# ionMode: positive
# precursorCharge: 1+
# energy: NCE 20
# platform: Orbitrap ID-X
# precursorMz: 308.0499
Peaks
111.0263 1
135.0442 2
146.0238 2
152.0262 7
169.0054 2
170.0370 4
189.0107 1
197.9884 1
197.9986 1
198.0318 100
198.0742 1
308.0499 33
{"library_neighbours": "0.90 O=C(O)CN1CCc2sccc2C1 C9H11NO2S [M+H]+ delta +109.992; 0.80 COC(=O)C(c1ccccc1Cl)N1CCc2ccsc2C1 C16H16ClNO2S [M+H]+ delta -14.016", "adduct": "[M+H]+", "neutral_mass": "307.0434", "formula": "C15H14ClNO2S", "precursor_ion": "C15H15ClNO2S+", "fragments": "198.0318 C9H9ClNO2+; 170.0370 C8H9ClNO+; 152.0262 C8H7ClN+", "class": "Organic acids and derivatives > Carboxylic acids and derivatives", "groups": "carboxylic acid; tertiary amine; benzene ring; thiophene; aryl chloride", "smiles": "O=C(O)C(c1ccccc1Cl)N1CCc2sccc2C1", "name": "clopidogrel carboxylic acid"}
